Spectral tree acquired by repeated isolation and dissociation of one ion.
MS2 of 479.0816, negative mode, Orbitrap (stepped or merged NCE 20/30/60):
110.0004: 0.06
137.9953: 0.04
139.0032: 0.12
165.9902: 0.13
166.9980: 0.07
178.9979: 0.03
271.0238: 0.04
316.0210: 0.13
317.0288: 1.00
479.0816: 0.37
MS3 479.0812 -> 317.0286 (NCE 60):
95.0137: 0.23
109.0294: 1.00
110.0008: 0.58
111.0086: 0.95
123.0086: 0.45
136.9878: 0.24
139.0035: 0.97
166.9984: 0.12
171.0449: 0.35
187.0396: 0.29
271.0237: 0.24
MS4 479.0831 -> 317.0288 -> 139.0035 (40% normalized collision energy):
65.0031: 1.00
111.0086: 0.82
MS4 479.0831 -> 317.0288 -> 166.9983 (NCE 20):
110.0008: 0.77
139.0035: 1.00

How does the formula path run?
C21H19O13- -(C6H10O5)-> C15H9O8-
Q: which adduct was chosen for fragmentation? [M-H]-
What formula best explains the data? C21H20O13
State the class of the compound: Flavonoid glycosides
NP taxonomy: Shikimates and Phenylpropanoids > Flavonoids
Record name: Quercetagitrin
Compound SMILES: c12cc(OC3OC(CO)C(O)C(O)C3O)c(O)c(O)c1c(=O)c(O)c(-c1ccc(O)c(O)c1)o2
